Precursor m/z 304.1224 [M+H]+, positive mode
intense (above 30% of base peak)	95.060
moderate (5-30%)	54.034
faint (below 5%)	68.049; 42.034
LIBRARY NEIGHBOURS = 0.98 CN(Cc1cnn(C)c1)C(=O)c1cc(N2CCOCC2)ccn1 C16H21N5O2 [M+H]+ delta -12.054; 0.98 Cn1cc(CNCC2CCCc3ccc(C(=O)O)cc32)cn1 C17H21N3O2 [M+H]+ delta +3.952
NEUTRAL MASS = 303.1154
FORMULA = C14H17N5OS
SMILES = Cn1cc(Cn2cc(CC(C)(O)c3cccs3)nn2)cn1
INSTRUMENT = Orbitrap ID-X
COLLISION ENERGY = NCE 60%
